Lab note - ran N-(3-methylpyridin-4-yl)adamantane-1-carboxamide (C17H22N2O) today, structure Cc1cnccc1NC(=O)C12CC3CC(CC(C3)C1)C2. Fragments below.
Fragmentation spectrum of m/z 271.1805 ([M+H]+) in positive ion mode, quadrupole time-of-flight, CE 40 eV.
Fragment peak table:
mz:79.0545 ab:4 | mz:93.0700 ab:7 | mz:107.0861 ab:6 | mz:110.0605 ab:23 | mz:135.1175 ab:100 | mz:243.1865 ab:3 | mz:271.1811 ab:10
